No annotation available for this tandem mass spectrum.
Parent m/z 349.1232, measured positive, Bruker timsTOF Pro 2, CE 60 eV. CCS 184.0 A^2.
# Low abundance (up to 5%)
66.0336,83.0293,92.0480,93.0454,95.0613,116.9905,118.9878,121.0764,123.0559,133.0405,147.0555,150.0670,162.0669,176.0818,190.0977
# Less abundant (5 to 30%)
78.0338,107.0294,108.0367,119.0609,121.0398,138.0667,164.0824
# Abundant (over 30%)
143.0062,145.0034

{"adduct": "[M+H]+", "neutral_mass": "348.1153", "precursor_ion": "C17H19ClFN4O+", "formula": "C17H18ClFN4O", "groups": "amide, tertiary amine, aniline nitrogen, benzene ring, pyridine, piperazine, aryl fluoride", "smiles": "NC(=O)c1ccnc(N2CCN(Cc3ccc(F)cc3Cl)CC2)c1"}
